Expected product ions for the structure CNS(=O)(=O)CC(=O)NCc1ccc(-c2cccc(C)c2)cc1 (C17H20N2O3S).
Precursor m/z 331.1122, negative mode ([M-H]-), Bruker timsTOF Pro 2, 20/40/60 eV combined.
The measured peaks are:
# m/z  RelativeIntensity  Ion
63.9636  0.02  O2S-
78.9864  0.14  CH3O2S-
92.9894  0.33  CH3NO2S-
108.0127  1.00  C2H6NO2S-
331.1129  0.13  C17H19N2O3S-
CCS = 189.6
